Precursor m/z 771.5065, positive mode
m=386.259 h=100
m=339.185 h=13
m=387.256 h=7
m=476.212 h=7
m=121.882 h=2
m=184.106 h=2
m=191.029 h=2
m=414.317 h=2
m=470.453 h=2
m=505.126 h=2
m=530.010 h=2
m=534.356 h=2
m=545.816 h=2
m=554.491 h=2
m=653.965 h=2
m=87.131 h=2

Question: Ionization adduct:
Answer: [2M+H]+
Question: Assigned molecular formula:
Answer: C21H31N5O2
Question: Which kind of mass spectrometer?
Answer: Bruker timsTOF Pro 2
Question: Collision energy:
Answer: 20 eV
Question: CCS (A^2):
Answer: 284.8
